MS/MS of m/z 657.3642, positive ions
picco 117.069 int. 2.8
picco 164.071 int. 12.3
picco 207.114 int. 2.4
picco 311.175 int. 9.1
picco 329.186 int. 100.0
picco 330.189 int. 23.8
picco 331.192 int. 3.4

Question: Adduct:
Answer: [2M+H]+
Question: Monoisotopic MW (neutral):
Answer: 328.1787
Question: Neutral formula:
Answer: C19H24N2O3
Question: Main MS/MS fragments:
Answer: 329.186 C19H25N2O3+; 311.175 C19H23N2O2+; 164.071 C9H10NO2+
Question: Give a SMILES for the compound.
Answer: CC(C)c1cc(C(=O)N(C)CC(O)Cc2ccccc2)cc(O)n1
Question: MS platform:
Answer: Bruker timsTOF Pro 2
Question: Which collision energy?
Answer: stepped 20/40/60 eV
Question: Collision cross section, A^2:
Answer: 251.3
